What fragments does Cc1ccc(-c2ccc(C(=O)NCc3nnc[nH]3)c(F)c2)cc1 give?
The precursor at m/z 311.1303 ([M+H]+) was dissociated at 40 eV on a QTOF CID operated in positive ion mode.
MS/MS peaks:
strong (>30%): 213.072
medium (5-30%): 165.070 170.053 185.077
weak (<5%): 183.061
CCS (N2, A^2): 180.7
